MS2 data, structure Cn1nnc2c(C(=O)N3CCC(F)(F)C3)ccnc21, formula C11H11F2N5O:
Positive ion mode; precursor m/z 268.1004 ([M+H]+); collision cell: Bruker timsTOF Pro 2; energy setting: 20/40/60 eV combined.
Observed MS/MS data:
**Abundant (> 30 %)** 78.034, 161.047, 268.101
**Less abundant (5–30 %)** 248.094
**Low abundance (≤ 5 %)** 105.045, 133.052
